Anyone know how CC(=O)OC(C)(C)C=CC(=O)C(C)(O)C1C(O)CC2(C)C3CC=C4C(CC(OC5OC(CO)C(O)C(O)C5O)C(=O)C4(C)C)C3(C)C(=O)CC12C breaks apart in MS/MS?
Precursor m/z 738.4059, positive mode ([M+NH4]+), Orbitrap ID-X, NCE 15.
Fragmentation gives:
	499.3052;1000 = C30H43O6+
	481.2951;386 = C30H41O5+
	463.2842;98 = C30H39O4+
	643.3481;21 = C36H51O10+
